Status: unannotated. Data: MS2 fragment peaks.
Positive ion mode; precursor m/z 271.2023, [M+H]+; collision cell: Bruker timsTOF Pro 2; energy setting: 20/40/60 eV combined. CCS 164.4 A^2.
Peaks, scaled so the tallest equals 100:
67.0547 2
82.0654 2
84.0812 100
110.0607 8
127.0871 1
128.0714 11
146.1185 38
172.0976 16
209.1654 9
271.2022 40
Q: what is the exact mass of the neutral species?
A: 270.1943
Q: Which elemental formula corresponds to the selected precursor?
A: C14H27N2O3+
Q: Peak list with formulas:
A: 209.1654 C12H21N2O+, 172.0976 C8H14NO3+, 146.1185 C7H16NO2+, 128.0714 C6H10NO2+, 110.0607 C6H8NO+, 84.0812 C5H10N+
Q: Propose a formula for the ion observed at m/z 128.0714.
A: C6H10NO2+
Q: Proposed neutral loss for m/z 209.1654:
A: C2H6O2
Q: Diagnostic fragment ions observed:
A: 84.0812 = tetrahydropyridinium (piperidine type)
Q: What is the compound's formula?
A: C14H26N2O3
Q: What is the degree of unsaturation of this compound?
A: 3
Q: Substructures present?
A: alcohol, urea, piperidine
Q: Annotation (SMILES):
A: CC1(CNC(=O)N2CCCC(OCCO)C2)CCC1
Q: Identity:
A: 3-(2-hydroxyethoxy)-N-[(1-methylcyclobutyl)methyl]piperidine-1-carboxamide
